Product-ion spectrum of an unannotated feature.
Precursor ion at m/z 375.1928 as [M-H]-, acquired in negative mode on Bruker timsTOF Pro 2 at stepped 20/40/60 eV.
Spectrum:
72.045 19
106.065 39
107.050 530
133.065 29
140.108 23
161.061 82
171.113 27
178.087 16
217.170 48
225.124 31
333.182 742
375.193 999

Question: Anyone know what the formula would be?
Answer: C20H28N2O5
Question: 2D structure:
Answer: CC(=O)N(CC(=O)O)C1CCCN(C(=O)C(C)Oc2cccc(C)c2)CC1
